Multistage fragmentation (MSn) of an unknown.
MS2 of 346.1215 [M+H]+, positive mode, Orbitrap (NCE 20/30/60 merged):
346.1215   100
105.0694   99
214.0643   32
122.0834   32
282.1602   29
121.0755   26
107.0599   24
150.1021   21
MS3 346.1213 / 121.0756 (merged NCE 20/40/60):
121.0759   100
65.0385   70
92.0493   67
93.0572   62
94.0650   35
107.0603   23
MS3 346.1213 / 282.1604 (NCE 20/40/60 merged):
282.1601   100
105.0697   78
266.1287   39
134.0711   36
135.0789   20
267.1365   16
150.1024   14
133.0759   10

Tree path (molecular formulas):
C17H20N3O3S+, minus C10H11NO3S gives C7H9N2+
C17H20N3O3S+, minus O2S gives C17H20N3O+
FORMULA: C17H19N3O3S
SMILES: CC(C(=O)Nc1ccc2c(c1)N(C)S(=O)(=O)N2C)c1ccccc1
